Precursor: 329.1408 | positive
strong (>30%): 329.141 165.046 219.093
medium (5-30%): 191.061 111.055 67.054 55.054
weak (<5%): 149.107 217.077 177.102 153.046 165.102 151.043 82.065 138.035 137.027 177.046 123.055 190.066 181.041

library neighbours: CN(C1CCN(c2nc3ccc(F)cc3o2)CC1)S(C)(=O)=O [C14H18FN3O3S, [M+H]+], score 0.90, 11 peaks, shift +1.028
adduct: [M+H]+
candidate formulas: C17H17FN4O2 (-0.1 ppm), C17H25FOS2 (+1.3 ppm), C18H21N2O2P (-1.6 ppm), C10H17FN10S (-2.2 ppm), C10H14F2N10O (+4.6 ppm); 27 CHNOPSFCl formulas within 5 ppm
formula: C17H17FN4O2
fragments: 219.093 C12H12FN2O+; 191.061 C10H8FN2O+; 165.046 C8H6FN2O+; 111.055 C5H7N2O+; 67.054 C5H7+
rdbe: 11
smiles: Cc1ccc(OCC2CCN(c3nc4ccc(F)cc4o3)C2)nn1
instrument: Orbitrap ID-X
collision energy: NCE 20/45/60 merged
